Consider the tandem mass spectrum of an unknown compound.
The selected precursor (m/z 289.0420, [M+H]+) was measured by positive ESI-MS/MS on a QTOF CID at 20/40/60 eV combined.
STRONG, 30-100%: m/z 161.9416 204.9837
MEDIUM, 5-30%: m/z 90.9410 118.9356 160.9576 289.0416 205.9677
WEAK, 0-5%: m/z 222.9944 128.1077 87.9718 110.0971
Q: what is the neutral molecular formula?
C11H13ClN2O3S
Proposed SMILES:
O=C(c1snc(O)c1Cl)N1CCOCC12CCC2
